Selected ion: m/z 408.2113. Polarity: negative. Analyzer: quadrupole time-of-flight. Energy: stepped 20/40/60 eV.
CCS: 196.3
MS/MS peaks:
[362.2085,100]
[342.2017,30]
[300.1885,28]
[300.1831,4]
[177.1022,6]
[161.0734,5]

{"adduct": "[M+HCOO]-", "formula": "C17H28F3N3O2", "smiles": "CC1(C)CN(CC(=O)NC2CCN(C(C)=O)CC2)CCC1C(F)(F)F"}
